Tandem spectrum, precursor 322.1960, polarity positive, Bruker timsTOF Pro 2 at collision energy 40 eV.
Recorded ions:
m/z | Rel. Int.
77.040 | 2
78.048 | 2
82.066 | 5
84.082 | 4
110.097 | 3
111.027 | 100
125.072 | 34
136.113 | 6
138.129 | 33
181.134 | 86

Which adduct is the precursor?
[M+H]+
Interpreted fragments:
181.134 C10H17N2O+, 138.129 C9H16N+, 136.113 C9H14N+, 125.072 C6H9N2O+, 111.027 C6H7S+, 84.082 C5H10N+, 82.066 C5H8N+
Which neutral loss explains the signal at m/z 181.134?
C7H11NS
Diagnostic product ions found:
84.082 = tetrahydropyridinium (piperidine type)
Chemical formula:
C17H27N3OS
Contained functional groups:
tertiary amine; urea; piperidine; thiophene
Assigned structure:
C=C(C)CN1CCC(NC(=O)N(C)Cc2ccc(C)s2)CC1
What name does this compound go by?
3-methyl-1-[1-(2-methylprop-2-en-1-yl)piperidin-4-yl]-3-[(5-methylthiophen-2-yl)methyl]urea
